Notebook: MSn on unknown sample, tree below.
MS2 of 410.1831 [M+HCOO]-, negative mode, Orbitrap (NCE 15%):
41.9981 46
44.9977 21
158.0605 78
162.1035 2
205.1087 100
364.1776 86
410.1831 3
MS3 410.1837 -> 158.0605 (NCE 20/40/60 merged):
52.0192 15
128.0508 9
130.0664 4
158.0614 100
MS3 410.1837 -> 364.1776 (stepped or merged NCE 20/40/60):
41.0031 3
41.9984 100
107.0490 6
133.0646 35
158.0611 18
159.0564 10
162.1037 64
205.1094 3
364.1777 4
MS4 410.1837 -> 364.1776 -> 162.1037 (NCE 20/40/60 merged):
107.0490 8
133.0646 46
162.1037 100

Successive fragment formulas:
C21H24N5O4- -(C11H16N4O3)-> C10H8NO-
C21H24N5O4- -(CH2O2)-> C20H22N5O2- -(C11H10N2O2)-> C9H12N3-
- What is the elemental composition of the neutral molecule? C20H23N5O2
- Predicted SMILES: c1ccccc1N1CC(NC(=O)Nc2ccc(N3CCCC3)nc2)CC1=O
